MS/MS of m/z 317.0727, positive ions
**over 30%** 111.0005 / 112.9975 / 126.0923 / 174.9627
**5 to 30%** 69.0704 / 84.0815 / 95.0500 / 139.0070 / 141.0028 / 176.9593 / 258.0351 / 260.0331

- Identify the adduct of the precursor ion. [M+H]+
- What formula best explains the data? C13H17ClN2O3S
- What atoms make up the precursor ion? C13H18ClN2O3S+
- What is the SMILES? O=S(=O)(NC1(C(=O)NC)CCCC1)c1ccccc1Cl
- Compound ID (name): 1-(2-chlorobenzenesulfonamido)-N-methylcyclopentane-1-carboxamide
- Instrument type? Bruker timsTOF Pro 2
- Which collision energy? 40 eV
- Collision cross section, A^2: 162.8
